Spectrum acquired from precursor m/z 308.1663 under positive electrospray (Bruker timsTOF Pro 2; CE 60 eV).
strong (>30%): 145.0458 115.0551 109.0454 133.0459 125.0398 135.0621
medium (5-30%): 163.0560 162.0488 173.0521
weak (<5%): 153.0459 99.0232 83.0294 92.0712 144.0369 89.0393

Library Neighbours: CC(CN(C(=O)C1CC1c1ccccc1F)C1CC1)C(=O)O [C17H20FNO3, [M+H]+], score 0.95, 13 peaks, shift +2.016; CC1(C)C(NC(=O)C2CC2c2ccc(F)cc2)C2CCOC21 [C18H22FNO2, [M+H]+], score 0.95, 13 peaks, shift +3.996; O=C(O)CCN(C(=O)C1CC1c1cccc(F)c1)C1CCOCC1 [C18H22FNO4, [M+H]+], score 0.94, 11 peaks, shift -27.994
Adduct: [M+H]+
Formula: C17H22FNO3
Precursor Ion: C17H23FNO3+
Smiles: OC(CNC(=O)C1CC1c1ccccc1F)COCC1CC1
